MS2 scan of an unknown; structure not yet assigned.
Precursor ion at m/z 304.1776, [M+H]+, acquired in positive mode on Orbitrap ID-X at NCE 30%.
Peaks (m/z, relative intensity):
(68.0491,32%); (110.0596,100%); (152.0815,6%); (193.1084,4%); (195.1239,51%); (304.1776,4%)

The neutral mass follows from [M+H]+ as 304.1776 - 1.0073 = 303.1703 Da.
Even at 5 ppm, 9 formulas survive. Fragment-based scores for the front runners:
C12H22FN5O3 -1.1 ppm, 98%
C15H21N5O2 +2.6 ppm, 100%
C15H29NOS2 +4.2 ppm, 97%
C15H21N5O2 was retained as the molecular formula: +2.6 ppm, RDBE 8, best fragment agreement.
Fragments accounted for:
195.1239 C9H15N4O+, loss of C6H7NO
193.1084 C9H13N4O+, loss of C6H9NO
152.0815 C7H10N3O+, loss of C8H12N2O
110.0596 C6H8NO+, loss of C9H14N4O
68.0491 C4H6N+, loss of C11H16N4O2
Likely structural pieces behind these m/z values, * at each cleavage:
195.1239 *N1CCN(c2cc(OC)ncn2)CC1
193.1084 *N1CCN(c2cc(OC)ncn2)CC1
110.0596 *Cc1c(C)noc1C
Our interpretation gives 4-{4-[(3,5-dimethyl-1,2-oxazol-4-yl)methyl]piperazin-1-yl}-6-methoxypyrimidine (C15H21N5O2): C1CN(Cc2c(C)noc2C)CCN1c1cc(OC)ncn1
